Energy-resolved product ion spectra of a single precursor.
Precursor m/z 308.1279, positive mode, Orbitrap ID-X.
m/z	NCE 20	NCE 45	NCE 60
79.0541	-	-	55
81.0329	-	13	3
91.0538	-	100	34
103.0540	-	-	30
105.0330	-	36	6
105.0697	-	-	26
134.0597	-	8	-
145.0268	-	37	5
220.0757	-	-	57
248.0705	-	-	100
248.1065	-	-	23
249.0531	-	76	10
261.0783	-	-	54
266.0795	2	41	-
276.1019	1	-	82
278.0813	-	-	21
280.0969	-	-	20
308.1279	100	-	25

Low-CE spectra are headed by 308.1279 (C19H18NO3+); high-CE spectra are headed by 248.0705 (C16H10NO2+).
How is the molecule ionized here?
[M+H]+
Product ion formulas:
280.0969 C17H14NO3+, 278.0813 C17H12NO3+, 276.1019 C18H14NO2+, 266.0795 C16H12NO3+, 261.0783 C17H11NO2+, 249.0531 C16H9O3+, 248.1065 C17H14NO+, 248.0705 C16H10NO2+
Write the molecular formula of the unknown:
C19H17NO3
Translate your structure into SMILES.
O(C)C(=O)c1cn(-c2ccc(CC)cc2)c(=O)c2ccccc12
